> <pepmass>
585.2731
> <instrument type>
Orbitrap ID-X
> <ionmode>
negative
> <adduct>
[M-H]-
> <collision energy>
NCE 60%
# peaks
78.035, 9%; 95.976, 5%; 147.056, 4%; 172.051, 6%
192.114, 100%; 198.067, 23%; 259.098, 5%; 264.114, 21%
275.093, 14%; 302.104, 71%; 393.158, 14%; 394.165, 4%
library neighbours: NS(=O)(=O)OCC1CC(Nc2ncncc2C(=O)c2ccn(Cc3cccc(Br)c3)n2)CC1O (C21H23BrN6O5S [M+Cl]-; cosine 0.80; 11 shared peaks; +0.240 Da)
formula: C34H34N8O2
precursor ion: C34H33N8O2-
class: Benzenoids > Benzene and substituted derivatives > Anilides
groups: amide; tertiary amine; aniline nitrogen; benzene ring; pyridine; pyrimidine
name: PDGFRalpha kinase inhibitor 1
smiles: Cc1ccc(NC(=O)c2ccc(CN(CCN(C)C)C(=O)c3cccnc3)cc2)cc1Nc1nccc(-c2cccnc2)n1
